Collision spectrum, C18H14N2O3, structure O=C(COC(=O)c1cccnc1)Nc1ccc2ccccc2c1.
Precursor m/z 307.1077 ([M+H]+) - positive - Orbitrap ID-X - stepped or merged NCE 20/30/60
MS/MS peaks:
307.1075 53 C18H15N2O3+
184.0755 9 C12H10NO+
164.0340 6 C8H6NO3+
156.0805 7 C11H10N+
129.0695 6 C10H9+
124.0390 100 C6H6NO2+
106.0285 21 C6H4NO+
96.0440 5 C5H6NO+
